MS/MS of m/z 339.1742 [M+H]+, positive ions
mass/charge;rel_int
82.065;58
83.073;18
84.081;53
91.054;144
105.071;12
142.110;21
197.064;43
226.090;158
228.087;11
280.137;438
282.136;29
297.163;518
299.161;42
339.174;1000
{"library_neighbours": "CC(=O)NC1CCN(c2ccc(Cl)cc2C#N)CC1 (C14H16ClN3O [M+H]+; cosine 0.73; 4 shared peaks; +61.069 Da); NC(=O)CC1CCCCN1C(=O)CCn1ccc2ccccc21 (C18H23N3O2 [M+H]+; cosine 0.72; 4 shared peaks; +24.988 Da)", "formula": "C17H26N2O3S", "fragments": "297.163 C15H25N2O2S+, 280.137 C15H22NO2S+, 226.090 C11H16NO2S+, 84.081 C5H10N+, 82.065 C5H8N+", "rdbe": "6", "groups": "amide, sulfonamide, benzene ring, piperidine", "smiles": "CC(=O)NC1CCN(S(=O)(=O)c2ccccc2C(C)(C)C)CC1", "name": "N-[1-(2-tert-butylbenzenesulfonyl)piperidin-4-yl]acetamide", "instrument": "Bruker timsTOF Pro 2", "collision_energy": "20 eV", "ccs": "176.3"}
